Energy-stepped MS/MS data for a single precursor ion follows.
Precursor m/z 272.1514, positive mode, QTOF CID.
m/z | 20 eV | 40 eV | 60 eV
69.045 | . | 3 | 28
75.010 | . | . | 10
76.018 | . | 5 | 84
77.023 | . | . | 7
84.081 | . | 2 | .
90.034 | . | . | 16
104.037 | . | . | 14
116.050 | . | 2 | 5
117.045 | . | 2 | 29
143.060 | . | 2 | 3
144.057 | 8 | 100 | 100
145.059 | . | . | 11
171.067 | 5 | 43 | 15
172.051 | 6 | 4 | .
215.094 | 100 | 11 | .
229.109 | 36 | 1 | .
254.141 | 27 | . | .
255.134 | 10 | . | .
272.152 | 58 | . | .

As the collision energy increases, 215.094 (C11H11N4O+) gives way to 144.057 (C8H6N3+) as the dominant ion.
Question: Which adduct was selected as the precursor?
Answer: [M+H]+
Question: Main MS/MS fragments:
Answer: 254.141 C14H16N5+; 229.109 C12H13N4O+; 215.094 C11H11N4O+; 171.067 C9H7N4+; 144.057 C8H6N3+; 117.045 C7H5N2+; 104.037 C6H4N2+; 90.034 C6H4N+
Question: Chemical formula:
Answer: C14H17N5O
Question: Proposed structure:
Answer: N1CCN(C(=O)c2cc(-n3cccn3)ccn2)C(C)C1
